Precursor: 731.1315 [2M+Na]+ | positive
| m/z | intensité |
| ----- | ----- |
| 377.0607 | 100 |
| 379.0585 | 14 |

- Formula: C15H18N2O4S2
- In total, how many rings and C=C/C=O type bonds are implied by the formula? 8
- Instrument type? Bruker timsTOF Pro 2
- Collision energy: 40 eV
- CCS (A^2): 250.7
